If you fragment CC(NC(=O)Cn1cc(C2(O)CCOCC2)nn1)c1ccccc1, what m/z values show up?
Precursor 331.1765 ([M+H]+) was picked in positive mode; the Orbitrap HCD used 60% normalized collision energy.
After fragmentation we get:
58.0285 6%
79.0538 16%
94.0647 5%
95.0488 7%
103.0538 9%
105.0695 100%
106.0648 4%
117.0695 6%
